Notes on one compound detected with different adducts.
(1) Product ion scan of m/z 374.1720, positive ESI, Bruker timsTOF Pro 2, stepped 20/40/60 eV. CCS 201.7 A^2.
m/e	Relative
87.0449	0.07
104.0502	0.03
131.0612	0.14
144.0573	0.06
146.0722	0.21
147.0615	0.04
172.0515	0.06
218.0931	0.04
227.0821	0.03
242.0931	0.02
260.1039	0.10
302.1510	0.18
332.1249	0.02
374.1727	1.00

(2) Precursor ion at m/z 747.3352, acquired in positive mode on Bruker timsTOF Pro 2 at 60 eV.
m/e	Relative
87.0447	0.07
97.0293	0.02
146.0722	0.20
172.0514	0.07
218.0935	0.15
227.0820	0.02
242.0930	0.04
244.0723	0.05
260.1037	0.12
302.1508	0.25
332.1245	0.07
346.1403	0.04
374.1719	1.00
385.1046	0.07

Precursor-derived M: 373.1647 from 374.1720 as [M+H]+; 373.1640 from 747.3352 as [2M+H]+.
FORMULA: C19H23N3O5
FRAGMENTS: from the [M+H]+ precursor, 302.1510 C16H20N3O3+, 260.1039 C13H14N3O3+, 146.0722 C8H8N3+, 131.0612 C8H7N2+, 87.0449 C4H7O2+
SMILES: CC(C)OC1(c2nc(-c3ccc(N4CCCOC4=O)cc3)no2)CCOC1
